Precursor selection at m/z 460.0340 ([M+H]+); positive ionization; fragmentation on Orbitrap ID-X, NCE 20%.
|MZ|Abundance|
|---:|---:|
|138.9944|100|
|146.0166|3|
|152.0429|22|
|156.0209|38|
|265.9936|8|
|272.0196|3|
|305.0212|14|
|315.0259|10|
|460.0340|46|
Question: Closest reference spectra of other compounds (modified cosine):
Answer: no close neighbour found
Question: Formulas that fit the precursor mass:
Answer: C22H10FN5O2S2 (+1.6 ppm), C18H11Cl2F4N5O (-2.1 ppm), C20H7FN7O4P (-3.0 ppm); 189 CHNOPSFCl formulas within 5 ppm
Question: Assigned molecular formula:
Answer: C18H11Cl2F4N5O
Question: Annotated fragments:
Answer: 305.0212 C11H6ClF4N4+, 156.0209 C7H7ClNO+, 138.9944 C7H4ClO+
Question: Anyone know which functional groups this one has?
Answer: amide; aniline nitrogen; guanidine; benzene ring; pyrazole; trifluoromethyl; aryl fluoride
Question: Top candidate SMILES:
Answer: c1ccc(C(=O)NC(=Nc2cc(C(F)(F)F)[nH]n2)Nc2cc(F)cc(Cl)c2)cc1Cl
Question: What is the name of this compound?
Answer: Parimifasor
